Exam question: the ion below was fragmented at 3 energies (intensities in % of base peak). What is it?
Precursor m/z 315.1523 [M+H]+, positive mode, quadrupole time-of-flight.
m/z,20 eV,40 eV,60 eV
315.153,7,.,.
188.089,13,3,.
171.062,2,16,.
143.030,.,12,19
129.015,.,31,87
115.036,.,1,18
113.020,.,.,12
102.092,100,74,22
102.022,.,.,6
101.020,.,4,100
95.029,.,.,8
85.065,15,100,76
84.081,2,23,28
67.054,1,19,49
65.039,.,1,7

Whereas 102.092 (C5H12NO+) is the most intense fragment under gentle conditions, 101.020 (C5H3F2+) prevails under harsh ones.
From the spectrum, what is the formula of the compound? C15H20F2N2O3
Assigned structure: CC(COc1ccc(F)cc1F)NC(=O)NCC1CCCO1
Proposed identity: 1-[1-(2,4-difluorophenoxy)propan-2-yl]-3-[(oxolan-2-yl)methyl]urea
